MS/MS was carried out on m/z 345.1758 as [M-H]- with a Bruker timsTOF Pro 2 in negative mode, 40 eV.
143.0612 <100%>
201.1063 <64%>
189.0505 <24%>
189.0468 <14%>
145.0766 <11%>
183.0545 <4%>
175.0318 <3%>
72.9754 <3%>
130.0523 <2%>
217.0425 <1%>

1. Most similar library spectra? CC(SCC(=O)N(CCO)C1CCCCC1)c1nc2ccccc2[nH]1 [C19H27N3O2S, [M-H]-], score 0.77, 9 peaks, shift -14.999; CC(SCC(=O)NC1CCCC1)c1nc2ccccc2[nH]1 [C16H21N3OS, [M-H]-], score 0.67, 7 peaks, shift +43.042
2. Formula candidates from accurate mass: C18H26N4OS (+1.0 ppm), C15H27FN4O2S (-2.3 ppm), C10H22F4N8O (-6.3 ppm), C9H25F2N8O2P (+7.1 ppm); 40 CHNOPSFCl formulas within 10 ppm
3. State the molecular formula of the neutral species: C18H26N4OS
4. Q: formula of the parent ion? C18H25N4OS-
5. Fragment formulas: 201.1063 C9H17N2OS-; 189.0505 C10H9N2S-; 145.0766 C9H9N2-; 143.0612 C9H7N2-
6. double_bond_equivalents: 8
7. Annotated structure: c12ccccc1[nH]c(C(C)SCC(=O)N1CCCN(CC)CC1)n2
